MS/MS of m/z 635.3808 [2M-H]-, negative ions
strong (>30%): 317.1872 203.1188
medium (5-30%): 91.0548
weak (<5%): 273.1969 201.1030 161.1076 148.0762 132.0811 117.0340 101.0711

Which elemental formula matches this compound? C18H26N2O3. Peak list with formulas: 317.1872 C18H25N2O3-; 203.1188 C12H15N2O-; 91.0548 C7H7-. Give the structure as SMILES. CCC(C)(C)N1CCN(C(=O)Cc2cccc(C(=O)O)c2)CC1. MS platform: Bruker timsTOF Pro 2. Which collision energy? 60 eV. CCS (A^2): 249.9.
